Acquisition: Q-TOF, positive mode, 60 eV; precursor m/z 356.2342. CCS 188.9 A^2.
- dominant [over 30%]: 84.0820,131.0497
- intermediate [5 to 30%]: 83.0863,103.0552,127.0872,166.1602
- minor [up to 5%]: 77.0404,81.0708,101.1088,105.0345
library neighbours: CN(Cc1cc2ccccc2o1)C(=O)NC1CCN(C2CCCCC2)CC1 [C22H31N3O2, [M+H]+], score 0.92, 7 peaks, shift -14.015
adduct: [M+H]+
neutral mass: 355.2260
formula: C21H29N3O2
fragments: 166.1602 C11H20N+; 131.0497 C9H7O+; 127.0872 C6H11N2O+; 103.0552 C8H7+; 84.0820 C5H10N+; 83.0863 C6H11+
smiles: C1CCCC(N2CCC(NC(=O)NCc3cc4ccccc4o3)CC2)C1
